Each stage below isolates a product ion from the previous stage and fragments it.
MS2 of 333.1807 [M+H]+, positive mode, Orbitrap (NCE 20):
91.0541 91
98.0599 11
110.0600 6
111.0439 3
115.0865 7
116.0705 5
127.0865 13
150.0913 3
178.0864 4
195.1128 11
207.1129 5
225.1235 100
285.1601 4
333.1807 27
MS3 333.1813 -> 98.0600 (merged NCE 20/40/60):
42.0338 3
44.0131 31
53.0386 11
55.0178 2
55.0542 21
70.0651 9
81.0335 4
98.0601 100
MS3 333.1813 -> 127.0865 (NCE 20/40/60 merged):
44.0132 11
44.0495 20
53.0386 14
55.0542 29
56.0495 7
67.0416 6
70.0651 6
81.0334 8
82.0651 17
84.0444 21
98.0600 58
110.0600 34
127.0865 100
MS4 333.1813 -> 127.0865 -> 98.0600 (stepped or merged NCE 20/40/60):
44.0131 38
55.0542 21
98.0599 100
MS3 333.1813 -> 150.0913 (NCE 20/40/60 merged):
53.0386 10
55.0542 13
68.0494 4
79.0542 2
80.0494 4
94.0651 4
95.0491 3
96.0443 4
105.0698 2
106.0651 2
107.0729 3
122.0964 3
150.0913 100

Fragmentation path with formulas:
C18H25N2O4+ -(C13H17NO3)-> C5H8NO+
C18H25N2O4+ -(C12H14O3)-> C6H11N2O+ -(CH3N)-> C5H8NO+
C18H25N2O4+ -(C9H13NO3)-> C9H12NO+
FORMULA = C18H24N2O4
SMILES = NC(=O)CC1CN(C(=O)C2(OCc3ccccc3)CCOCC2)C1
